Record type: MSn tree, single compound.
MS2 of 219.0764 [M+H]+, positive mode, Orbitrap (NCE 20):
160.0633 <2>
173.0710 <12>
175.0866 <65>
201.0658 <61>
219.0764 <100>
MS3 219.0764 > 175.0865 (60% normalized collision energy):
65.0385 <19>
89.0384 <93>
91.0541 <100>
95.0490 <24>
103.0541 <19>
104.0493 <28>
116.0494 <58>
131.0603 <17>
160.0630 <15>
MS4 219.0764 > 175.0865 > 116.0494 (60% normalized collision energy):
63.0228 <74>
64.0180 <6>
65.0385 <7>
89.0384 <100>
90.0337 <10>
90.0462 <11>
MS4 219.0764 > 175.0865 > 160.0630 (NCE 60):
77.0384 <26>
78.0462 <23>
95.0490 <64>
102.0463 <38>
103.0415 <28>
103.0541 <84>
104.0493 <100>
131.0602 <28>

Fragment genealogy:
C11H11N2O3+ -(CO2)-> C10H11N2O+ -(C2H5NO)-> C8H6N+
C11H11N2O3+ -(CO2)-> C10H11N2O+ -(CH3)-> C9H8N2O+
- Which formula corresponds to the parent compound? C11H10N2O3
- Annotation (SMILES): Cn1nc(CC(=O)O)c2ccccc2c1=O
